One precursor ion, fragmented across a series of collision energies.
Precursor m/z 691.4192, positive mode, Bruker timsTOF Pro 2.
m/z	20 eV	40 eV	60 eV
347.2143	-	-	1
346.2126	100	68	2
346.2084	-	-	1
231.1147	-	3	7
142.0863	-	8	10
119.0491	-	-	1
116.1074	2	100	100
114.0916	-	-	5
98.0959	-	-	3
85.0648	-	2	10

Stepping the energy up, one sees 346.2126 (C19H28N3O3+) lose its lead to 116.1074 (C6H14NO+).
- What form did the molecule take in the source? [2M+H]+
- Which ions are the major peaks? 346.2126 C19H28N3O3+; 142.0863 C7H12NO2+; 116.1074 C6H14NO+
- Which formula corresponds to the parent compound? C19H27N3O3
- Any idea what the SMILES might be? CN(CC1CCCO1)C(=O)NCc1cccc(C(=O)N2CCCC2)c1
- Name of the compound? 3-methyl-3-[(oxolan-2-yl)methyl]-1-{[3-(pyrrolidine-1-carbonyl)phenyl]methyl}urea
